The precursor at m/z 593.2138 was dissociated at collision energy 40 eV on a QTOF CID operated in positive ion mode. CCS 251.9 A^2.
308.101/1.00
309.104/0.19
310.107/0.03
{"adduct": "[2M+Na]+", "formula": "C15H15N3O3", "precursor_ion": "C30H30N6NaO6+", "fragments": "308.101 C15H15N3NaO3+", "rdbe": "10"}
